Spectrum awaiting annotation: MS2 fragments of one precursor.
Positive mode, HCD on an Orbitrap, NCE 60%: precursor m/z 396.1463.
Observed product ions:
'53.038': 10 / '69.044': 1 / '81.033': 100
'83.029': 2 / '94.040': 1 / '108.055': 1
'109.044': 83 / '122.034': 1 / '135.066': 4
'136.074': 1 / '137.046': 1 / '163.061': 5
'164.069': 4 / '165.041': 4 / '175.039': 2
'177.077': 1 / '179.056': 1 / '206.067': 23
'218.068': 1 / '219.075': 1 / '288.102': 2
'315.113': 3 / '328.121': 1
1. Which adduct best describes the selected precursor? [M+H]+
2. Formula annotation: C20H18FN5O3
3. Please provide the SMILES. Cn1c(=O)n(Cc2ccccc2F)c(=O)c2c1nc1n2CCN1Cc1ccco1
